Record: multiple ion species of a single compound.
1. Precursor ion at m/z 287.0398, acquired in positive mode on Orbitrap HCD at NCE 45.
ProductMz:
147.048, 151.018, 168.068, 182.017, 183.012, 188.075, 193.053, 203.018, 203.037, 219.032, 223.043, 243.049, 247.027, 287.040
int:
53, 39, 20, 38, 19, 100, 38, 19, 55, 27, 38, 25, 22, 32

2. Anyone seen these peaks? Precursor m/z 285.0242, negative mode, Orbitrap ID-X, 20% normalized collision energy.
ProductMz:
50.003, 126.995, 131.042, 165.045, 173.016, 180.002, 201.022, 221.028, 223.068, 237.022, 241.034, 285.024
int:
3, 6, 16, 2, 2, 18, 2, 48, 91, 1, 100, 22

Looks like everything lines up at 286.0325 from 287.0398 as [M+H]+, 286.0315 from 285.0242 as [M-H]- neutral.
What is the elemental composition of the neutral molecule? C12H9ClF2N2O2. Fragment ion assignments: from the [M+H]+ precursor, 223.043 C11H9ClFN2+; 219.032 C11H8ClN2O+; 203.037 C11H8ClN2+; 193.053 C10H10ClN2+; 188.075 C11H9FN2+. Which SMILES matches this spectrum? Cc1nn(-c2ccccc2Cl)c(C(F)F)c1C(=O)O. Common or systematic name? 1-(2-chlorophenyl)-5-(difluoromethyl)-3-methyl-1H-pyrazole-4-carboxylic acid.
